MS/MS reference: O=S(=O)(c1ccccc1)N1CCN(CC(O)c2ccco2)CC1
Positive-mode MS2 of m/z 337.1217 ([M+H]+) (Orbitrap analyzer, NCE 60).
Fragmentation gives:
big peaks: 136.0754 [C8H10NO+],178.1100 [C10H14N2O+]
mid-size peaks: 55.0176 [C3H3O+],97.0757 [C5H9N2+],106.0647 [C7H8N+],95.0487 [C6H7O+]
small peaks: 121.0756 [C7H9N2+],177.1023 [C10H13N2O+],84.0678 [C4H8N2+],149.1071 [C9H13N2+],108.0804 [C7H10N+],44.0493 [C2H6N+]
